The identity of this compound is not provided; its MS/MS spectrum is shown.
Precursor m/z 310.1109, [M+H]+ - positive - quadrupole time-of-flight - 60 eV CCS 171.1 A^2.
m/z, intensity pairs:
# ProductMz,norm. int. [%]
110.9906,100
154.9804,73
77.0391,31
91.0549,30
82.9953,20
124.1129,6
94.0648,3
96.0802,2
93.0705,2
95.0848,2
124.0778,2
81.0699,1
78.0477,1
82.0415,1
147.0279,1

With [M+H]+ as the ion type, we get M = 310.1109 - 1.0073 = 309.1036.
Accurate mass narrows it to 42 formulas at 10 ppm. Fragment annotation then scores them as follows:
C15H19NO4S +0.5 ppm, 100%
C13H21F2NOS2 +1.2 ppm, 100%
C8H19N7O2S2 -1.8 ppm, 100%
C12H20FNO5S -3.2 ppm, 100%
C12H17F2NO6 +4.0 ppm, 100%
Peak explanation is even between C15H19NO4S and C8H19N7O2S2. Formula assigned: C15H19NO4S (+0.5 ppm, RDBE 7).
So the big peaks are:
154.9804 C6H3O3S+, loss of C9H17NO
124.1129 C8H14N+, loss of C7H6O4S
110.9906 C5H3OS+, loss of C10H17NO3
91.0549 C7H7+, loss of C8H13NO4S
82.9953 C4H3S+, loss of C11H17NO4
77.0391 C6H5+, loss of C9H15NO4S
Hence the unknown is COC1CC(N(C)C(=O)c2ccc(C(=O)O)s2)C12CCC2, corresponding to C15H19NO4S.
